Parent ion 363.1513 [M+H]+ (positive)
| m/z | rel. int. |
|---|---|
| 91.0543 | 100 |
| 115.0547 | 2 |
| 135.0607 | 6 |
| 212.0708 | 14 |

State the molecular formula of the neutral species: C22H19FN2O2
Precursor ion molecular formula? C22H20FN2O2+
SMILES: O=C(NC1CC1c1cccc(F)c1)c1cccn(Cc2ccccc2)c1=O
MS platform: Bruker timsTOF Pro 2
Energy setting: 40 eV
CCS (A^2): 194.5
